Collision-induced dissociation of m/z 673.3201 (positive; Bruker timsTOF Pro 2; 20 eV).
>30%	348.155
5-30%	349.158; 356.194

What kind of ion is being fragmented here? [2M+Na]+. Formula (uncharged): C16H19N7O. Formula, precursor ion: C32H38N14NaO2+.
